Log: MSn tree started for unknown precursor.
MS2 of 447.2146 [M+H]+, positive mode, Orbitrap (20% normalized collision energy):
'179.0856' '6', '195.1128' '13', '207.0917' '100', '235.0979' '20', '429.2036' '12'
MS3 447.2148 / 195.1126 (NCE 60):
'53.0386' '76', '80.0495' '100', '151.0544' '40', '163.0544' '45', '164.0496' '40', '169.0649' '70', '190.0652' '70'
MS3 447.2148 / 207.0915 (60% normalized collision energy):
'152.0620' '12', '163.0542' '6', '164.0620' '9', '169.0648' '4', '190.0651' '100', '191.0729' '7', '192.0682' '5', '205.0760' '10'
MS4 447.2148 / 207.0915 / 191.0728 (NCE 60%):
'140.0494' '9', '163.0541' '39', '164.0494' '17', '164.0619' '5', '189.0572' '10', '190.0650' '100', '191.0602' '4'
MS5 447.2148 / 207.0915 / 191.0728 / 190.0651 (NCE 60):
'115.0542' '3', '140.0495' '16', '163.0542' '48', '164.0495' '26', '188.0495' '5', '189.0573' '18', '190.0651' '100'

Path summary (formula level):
C24H27N6O3+, minus C14H12N4O gives C10H15N2O2+
C24H27N6O3+, minus C10H16N4O3 gives C14H11N2+, minus H2N gives C14H9N+, minus H gives C14H8N+
1. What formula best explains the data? C24H26N6O3
2. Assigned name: Olmesartan
3. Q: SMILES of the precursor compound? c1ccc(-c2nn[nH]n2)c(-c2ccc(Cn3c(CCC)nc(C(C)(C)O)c3C(=O)O)cc2)c1
